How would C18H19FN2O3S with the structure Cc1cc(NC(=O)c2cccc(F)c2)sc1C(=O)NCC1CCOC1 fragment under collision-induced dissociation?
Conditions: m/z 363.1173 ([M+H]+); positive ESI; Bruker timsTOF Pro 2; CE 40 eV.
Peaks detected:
strong (>30%): 123.0247 [C7H4FO+]
medium (5-30%): 95.0298 [C6H4F+] 262.0333 [C13H9FNO2S+]
weak (<5%): 141.0011
